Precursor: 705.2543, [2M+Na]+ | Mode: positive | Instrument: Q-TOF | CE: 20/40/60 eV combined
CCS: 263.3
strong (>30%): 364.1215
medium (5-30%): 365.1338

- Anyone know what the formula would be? C17H19N5OS
